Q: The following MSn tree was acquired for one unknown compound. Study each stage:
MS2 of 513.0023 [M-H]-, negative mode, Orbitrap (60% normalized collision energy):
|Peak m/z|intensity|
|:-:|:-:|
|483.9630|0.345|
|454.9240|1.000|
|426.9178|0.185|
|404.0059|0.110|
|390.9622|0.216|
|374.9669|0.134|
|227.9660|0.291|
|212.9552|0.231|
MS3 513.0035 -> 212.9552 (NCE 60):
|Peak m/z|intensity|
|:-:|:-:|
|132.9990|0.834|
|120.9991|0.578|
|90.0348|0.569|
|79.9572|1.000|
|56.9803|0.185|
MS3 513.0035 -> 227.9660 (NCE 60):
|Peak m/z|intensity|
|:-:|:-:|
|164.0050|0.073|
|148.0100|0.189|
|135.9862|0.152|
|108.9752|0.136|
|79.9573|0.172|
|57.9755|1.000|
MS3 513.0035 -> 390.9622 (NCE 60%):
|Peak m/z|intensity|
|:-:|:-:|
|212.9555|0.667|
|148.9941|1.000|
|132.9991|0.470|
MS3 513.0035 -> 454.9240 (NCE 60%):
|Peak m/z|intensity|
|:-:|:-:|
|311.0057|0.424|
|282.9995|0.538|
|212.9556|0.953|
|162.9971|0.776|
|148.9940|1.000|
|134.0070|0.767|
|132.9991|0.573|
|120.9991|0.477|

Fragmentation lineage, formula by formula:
C18H17N4O6S4- -(C4H10)-> C14H7N4O6S4-
1. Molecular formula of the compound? C18H18N4O6S4
2. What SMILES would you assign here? O=S(=O)(O)c1ccc2c(c1)sc(=NN=c1sc3cc(S(=O)(=O)O)ccc3n1CC)n2CC
3. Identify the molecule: ABTS
